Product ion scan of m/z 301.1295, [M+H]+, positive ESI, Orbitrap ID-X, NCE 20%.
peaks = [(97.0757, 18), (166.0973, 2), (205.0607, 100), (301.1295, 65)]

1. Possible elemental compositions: C15H16N4O3 (-0.1 ppm), C11H21FO8 (+0.6 ppm), C11H20F3N2O2P (+2.6 ppm); 18 CHNOPSFCl formulas within 5 ppm
2. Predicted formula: C15H16N4O3
3. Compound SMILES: Cc1cc(C)n(CCNC(=O)c2cc(-c3ccco3)on2)n1
